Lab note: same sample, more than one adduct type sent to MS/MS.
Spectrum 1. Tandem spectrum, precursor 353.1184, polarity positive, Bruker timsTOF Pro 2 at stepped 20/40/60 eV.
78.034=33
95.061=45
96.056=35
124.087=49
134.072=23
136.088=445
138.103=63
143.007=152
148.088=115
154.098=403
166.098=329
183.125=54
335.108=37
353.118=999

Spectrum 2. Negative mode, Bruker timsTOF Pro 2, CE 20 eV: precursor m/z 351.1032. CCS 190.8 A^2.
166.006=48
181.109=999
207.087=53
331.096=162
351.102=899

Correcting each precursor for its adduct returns 352.1111 from 353.1184 as [M+H]+; 352.1105 from 351.1032 as [M-H]-.
1. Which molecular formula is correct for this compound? C16H18ClFN4O2
2. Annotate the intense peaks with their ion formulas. from the [M+H]+ precursor, 335.108 C16H17ClFN4O+; 143.007 C7H5ClF+; 124.087 C6H10N3+
3. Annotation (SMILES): Cc1nnc(C2OCCC2CNC(=O)Cc2cccc(Cl)c2F)[nH]1
